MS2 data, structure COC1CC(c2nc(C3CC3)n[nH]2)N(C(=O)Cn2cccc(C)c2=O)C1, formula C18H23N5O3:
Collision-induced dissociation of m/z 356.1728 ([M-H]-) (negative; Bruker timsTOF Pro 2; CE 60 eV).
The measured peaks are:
148.0876 <100> C8H10N3-
133.0517 <67> C6H5N4-
175.0988 <59> C9H11N4-
108.0446 <44> C6H6NO-
173.0834 <42> C9H9N4-
207.1249 <25> C10H15N4O-
158.0719 <23> C9H8N3-
149.0859 <18>
134.0715 <10> C7H8N3-
108.0559 <10> C5H6N3-
147.0794 <9>
122.0712 <9> C6H8N3-
146.0721 <9> C8H8N3-
121.0641 <4>
122.0598 <3> C7H8NO-
91.0286 <3> C5H3N2-
Ion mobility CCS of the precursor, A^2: 190.9
